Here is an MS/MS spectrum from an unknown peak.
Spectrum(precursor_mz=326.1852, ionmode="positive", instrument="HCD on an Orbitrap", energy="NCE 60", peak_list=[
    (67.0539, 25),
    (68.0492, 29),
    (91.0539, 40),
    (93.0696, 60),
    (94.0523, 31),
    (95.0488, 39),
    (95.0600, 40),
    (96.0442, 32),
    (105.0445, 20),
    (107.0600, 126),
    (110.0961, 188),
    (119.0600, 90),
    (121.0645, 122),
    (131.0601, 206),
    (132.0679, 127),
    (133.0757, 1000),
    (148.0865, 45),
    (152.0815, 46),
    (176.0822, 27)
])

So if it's [M+H]+, the molecule itself is 326.1852 - 1.0073 = 325.1779 Da.
Exam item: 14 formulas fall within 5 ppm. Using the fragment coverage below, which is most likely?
C14H24ClN7 -0.8 ppm, 90%
C12H20FN9O +1.4 ppm, 99%
C19H23N3O2 -3.4 ppm, 99%
C17H22F3N3 +4.1 ppm, 88%
C15H19N9 +4.9 ppm, 88%
Tie-break: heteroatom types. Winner C19H23N3O2 (-3.4 ppm, RDBE 10); runner-up C12H20FN9O needs more element kinds.
Reading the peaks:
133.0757 C8H9N2+, loss of C11H15NO2
132.0679 C8H8N2+, loss of C11H16NO2
131.0601 C8H7N2+, loss of C11H17NO2
121.0645 C8H9O+, loss of C11H15N3O
119.0600 C7H7N2+, loss of C12H17NO2
107.0600 C6H7N2+, loss of C13H17NO2
93.0696 C7H9+, loss of C12H15N3O2
Annotation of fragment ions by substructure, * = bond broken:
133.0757 *C1CN(c2ccccn2)C1
132.0679 *C1CN(c2ccccn2)C1
131.0601 *C1CN(c2ccccn2)C1
119.0600 *CN(C*)c1ccccn1
Output: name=2-[4-(propan-2-yl)phenoxy]-N-[1-(pyridin-2-yl)azetidin-3-yl]acetamide; formula=C19H23N3O2; smiles=CC(C)c1ccc(OCC(=O)NC2CN(c3ccccn3)C2)cc1
